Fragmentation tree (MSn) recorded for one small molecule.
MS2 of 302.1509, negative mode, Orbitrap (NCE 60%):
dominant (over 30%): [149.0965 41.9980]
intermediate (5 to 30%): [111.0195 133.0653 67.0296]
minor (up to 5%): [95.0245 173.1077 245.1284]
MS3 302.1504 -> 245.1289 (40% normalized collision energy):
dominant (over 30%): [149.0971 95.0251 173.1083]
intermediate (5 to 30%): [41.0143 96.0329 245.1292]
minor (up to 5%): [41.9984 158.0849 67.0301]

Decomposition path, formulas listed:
C16H20N3O3- -(C2H3NO)-> C14H17N2O2-
- Precursor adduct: [M-H]-
- What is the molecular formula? C16H21N3O3
- Which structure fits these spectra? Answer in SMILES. Cc1nonc1NC(=O)C(C)Oc1ccc(C(C)(C)C)cc1
